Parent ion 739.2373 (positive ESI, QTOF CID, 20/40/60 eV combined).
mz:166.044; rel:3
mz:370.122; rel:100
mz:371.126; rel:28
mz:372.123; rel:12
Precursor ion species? [2M+H]+. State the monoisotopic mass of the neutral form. 369.1147. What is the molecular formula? C19H19N3O3S. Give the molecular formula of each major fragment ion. 166.044 C7H8N3S+. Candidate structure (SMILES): Cc1c(O)ccc2c(CSc3nnc(C4CC4)n3C3CC3)cc(=O)oc12.
